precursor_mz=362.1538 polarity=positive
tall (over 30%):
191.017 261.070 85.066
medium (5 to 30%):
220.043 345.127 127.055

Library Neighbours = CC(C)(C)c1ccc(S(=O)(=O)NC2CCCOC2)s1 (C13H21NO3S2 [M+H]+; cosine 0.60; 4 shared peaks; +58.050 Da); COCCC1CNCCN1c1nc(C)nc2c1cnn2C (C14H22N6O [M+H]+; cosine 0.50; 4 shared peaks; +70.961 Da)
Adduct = [M+NH4]+
Neutral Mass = 344.1195
Formula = C18H20N2O3S
Fragments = 261.070 C13H13N2O2S+; 191.017 C10H7O2S+; 85.066 C5H9O+
Smiles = N#CCCN(C1CCOCC1)S(=O)(=O)c1ccc2ccccc2c1
Instrument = Bruker timsTOF Pro 2
Collision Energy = 20 eV
Ccs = 186.8
